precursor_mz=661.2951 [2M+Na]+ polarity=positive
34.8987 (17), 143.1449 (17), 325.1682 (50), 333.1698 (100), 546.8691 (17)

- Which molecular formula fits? C16H21N3O4
- Give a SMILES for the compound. CCn1cc(OC2COCC2NC(=O)c2cc(C)c(C)o2)cn1
- Putative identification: N-[(3S,4S)-4-[(1-ethyl-1H-pyrazol-4-yl)oxy]oxolan-3-yl]-4,5-dimethylfuran-2-carboxamide
- MS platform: Bruker timsTOF Pro 2
- Collision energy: 60 eV
- Collision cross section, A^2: 247.8
